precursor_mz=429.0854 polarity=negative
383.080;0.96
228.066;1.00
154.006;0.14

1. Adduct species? [M+HCOO]-
2. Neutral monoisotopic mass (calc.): 384.0877
3. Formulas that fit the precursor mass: C20H17ClN2O4 (-1.3 ppm), C19H17FN4S2 (-1.7 ppm), C14H17F4N2O4P (+2.6 ppm), C9H18ClF4N6O2P (+4.8 ppm); 88 CHNOPSFCl formulas within 5 ppm
4. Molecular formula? C20H17ClN2O4
5. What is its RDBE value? 13
6. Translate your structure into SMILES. COC(=O)C(Cc1cc(=O)[nH]c2ccccc12)NC(=O)c1ccc(Cl)cc1
7. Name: Rebamipide methyl ester
8. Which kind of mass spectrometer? Orbitrap ID-X
9. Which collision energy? NCE 15
